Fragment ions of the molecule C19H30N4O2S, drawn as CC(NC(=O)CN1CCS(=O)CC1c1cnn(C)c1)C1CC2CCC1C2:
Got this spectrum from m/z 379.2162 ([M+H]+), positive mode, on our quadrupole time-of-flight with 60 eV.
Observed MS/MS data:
m/z;rel_int;ion
67.0549;9.8;C5H7+
72.0447;4.0;C3H6NO+
73.0403;2.8;C2H5N2O+
77.0061;5.2;C2H5OS+
79.0547;15.2;C6H7+
81.0704;100.0;C6H9+
87.0562;6.6;C3H7N2O+
95.0864;4.0;C7H11+
101.0716;4.4;C4H9N2O+
106.0536;2.4;C6H6N2+
109.0769;21.9;C6H9N2+
123.1174;21.5;C9H15+
